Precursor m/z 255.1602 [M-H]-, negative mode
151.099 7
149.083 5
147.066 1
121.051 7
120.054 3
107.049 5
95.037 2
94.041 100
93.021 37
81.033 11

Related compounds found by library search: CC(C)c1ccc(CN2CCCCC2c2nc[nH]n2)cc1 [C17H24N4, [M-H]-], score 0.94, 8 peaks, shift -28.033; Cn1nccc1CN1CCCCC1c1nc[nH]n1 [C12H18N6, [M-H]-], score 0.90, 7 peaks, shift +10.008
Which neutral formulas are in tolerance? C15H20N4 (-5.2 ppm), C15H25FS (+5.4 ppm), C12H23F3O2 (+9.6 ppm); 6 CHNOPSFCl formulas within 10 ppm
Neutral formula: C15H20N4
Annotated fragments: 151.099 C7H11N4-; 149.083 C7H9N4-; 121.051 C5H5N4-; 107.049 C5H5N3-; 94.041 C4H4N3-; 93.021 C3HN4-; 81.033 C3H3N3-
Which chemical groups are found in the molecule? tertiary amine; benzene ring; piperidine
Candidate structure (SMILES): Cc1ccccc1CN1CCCCC1c1nc[nH]n1
Which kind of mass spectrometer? Bruker timsTOF Pro 2
CE: 60 eV
CCS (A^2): 164.1
